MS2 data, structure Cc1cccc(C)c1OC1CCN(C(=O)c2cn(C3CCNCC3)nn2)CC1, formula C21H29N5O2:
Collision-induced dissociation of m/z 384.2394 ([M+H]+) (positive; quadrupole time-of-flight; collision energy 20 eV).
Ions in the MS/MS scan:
82.0656 19 C5H8N+
84.0811 96 C5H10N+
151.0874 40
153.1029 11
179.0933 10 C8H11N4O+
204.1389 6 C13H18NO+
206.1548 81 C13H20NO+
262.1669 27 C13H20N5O+
273.1611 13
301.1716 44
356.2344 7
384.2408 100 C21H30N5O2+
CCS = 201.1
